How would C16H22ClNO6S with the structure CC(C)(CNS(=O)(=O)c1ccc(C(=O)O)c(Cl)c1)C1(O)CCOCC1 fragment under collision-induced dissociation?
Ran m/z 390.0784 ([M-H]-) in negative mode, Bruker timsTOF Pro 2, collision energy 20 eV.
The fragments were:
above 30% of base peak: 346.0886 [C15H21ClNO4S-]. 5-30%: 310.1113 [C15H20NO4S-], 345.1030, 390.0771 [C16H21ClNO6S-]. below 5%: 189.9734 [C6H5ClNO2S-], 323.1152.
CCS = 188.5
